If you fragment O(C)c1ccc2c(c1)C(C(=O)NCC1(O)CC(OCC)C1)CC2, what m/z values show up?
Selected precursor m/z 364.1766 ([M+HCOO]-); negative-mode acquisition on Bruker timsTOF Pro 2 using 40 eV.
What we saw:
TALL, 30-100%: m/z 98.0617 [C5H8NO-]
MEDIUM, 5-30%: m/z 272.1270; 124.0388; 109.0167; 96.0451 [C5H6NO-]
SHORT, 0-5%: m/z 272.1438 [C17H20O3-]; 230.0817 [C13H12NO3-]
CCS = 187.8
